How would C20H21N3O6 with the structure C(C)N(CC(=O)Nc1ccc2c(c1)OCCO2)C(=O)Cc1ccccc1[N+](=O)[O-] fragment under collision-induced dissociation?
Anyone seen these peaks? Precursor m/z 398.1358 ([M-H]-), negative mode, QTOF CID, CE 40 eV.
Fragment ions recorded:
strong (>30%): 149.0122 [C7H3NO3-] 207.0777 [C10H11N2O3-] 235.1090 [C12H15N2O3-]
medium (5-30%): 136.0411 [C7H6NO2-] 205.0981 [C11H13N2O2-]
weak (<5%): 121.0163 122.0269
